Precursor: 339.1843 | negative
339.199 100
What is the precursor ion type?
[M+Cl]-
Assigned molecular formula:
C18H28N2O2
MS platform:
Orbitrap ID-X
Which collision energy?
20% (normalized)
